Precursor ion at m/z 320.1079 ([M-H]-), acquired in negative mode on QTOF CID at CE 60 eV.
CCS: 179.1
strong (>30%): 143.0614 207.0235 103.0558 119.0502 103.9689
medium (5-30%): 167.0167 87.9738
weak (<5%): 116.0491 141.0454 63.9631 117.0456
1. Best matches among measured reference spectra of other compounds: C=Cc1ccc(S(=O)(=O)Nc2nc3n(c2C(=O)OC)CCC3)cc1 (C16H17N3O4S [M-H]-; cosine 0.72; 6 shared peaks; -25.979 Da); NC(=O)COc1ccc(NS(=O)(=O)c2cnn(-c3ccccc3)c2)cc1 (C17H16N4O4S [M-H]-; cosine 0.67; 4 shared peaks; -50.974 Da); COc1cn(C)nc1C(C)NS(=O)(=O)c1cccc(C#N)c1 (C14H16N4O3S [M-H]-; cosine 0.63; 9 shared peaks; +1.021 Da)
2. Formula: C15H19N3O3S
3. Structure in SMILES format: C=Cc1ccc(S(=O)(=O)Nc2nnc(CCC(C)C)o2)cc1
